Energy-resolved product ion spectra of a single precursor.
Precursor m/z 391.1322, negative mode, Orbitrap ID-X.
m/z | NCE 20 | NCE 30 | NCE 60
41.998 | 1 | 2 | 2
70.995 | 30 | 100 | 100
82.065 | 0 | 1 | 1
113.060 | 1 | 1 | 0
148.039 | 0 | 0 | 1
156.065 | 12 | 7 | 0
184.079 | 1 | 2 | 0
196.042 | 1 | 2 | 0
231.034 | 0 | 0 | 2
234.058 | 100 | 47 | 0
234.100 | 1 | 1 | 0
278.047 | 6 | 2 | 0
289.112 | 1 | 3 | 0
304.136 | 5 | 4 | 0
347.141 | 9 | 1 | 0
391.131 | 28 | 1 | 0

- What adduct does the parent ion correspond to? [M-H]-
- Note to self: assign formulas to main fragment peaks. 156.065 C7H10NO3-
- Elemental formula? C19H24N2O5S
- Compound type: Amino acids, peptides, and analogues
- Name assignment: EiM08-12818
- Structure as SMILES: COc1ccc(-c2nc(C)c(C(=O)NC(CC(C)C)C(=O)O)s2)cc1OC
